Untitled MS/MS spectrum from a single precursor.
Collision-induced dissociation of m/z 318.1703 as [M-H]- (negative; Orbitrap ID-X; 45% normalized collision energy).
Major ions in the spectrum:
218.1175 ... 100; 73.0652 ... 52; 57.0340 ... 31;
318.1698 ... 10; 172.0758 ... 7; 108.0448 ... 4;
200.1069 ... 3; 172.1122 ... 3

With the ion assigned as [M-H]-, the free molecule has mass 318.1703 + 1.0073 = 319.1776.
5 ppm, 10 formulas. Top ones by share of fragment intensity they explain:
C12H26N5O3P +0.8 ppm, 95%
C8H23F2N7O4 -1.2 ppm, 98%
C11H22FN7O3 +2.4 ppm, 96%
C18H25NO4 -2.4 ppm, 100%
best_formula=C18H25NO4 ppm_error=-2.4 rdbe=7
Candidate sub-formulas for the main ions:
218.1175 C13H16NO2-, loss of a Boc group, as isobutene + CO2 (C5H8O2)
200.1069 C13H14NO-, loss of C5H10O3
172.0758 C11H10NO-, loss of C7H14O3
108.0448 C6H6NO-, loss of C12H18O3
73.0652 C4H9O-, loss of C14H15NO3
57.0340 C3H5O-, loss of C15H19NO3
Pieces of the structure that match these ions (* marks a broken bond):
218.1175 *N1CCC(Cc2ccccc2)(C(=O)O)CC1
73.0652 *OC(C)(C)C
This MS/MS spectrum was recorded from CC(C)(C)OC(=O)N1CCC(Cc2ccccc2)(C(=O)O)CC1, which has the formula C18H25NO4.
